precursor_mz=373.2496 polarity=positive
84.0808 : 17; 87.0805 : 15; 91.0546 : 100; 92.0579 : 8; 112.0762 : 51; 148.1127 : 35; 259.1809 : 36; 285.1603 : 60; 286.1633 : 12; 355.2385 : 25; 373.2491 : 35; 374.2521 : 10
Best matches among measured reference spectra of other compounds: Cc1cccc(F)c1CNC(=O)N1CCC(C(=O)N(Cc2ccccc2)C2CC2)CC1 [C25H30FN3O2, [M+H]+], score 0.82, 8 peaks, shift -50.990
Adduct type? [M+H]+
Calculate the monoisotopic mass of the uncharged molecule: 372.2413
Formula: C22H32N2O3
What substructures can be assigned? amide; alcohol; benzene ring; piperidine
Structure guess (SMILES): CC(C)C(C)(O)C(=O)N1CCC(C(=O)N(Cc2ccccc2)C2CC2)CC1
MS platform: Bruker timsTOF Pro 2
Energy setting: 20/40/60 eV combined
CCS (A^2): 192.5
